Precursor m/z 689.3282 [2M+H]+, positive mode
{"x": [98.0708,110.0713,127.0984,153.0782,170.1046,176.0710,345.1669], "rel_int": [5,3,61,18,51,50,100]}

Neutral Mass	344.1597
Formula	C16H20N6O3
Smiles	CCn1cnnc1CNC(=O)NC(C)c1ccc2c(c1)NC(=O)CO2
Instrument	Bruker timsTOF Pro 2
Collision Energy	stepped 20/40/60 eV
Ccs	237.2
